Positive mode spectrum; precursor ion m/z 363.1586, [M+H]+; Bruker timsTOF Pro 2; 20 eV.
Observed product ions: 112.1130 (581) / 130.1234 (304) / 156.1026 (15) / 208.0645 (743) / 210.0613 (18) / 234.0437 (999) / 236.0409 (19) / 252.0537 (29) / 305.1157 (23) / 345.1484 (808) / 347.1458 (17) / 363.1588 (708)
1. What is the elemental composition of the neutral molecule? C18H23ClN4O2
2. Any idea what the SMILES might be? Cc1cn(-c2ccccc2Cl)nc1NC(=O)N(CC(C)(C)O)C1CC1
3. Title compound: 1-[1-(2-chlorophenyl)-4-methyl-1H-pyrazol-3-yl]-3-cyclopropyl-3-(2-hydroxy-2-methylpropyl)urea
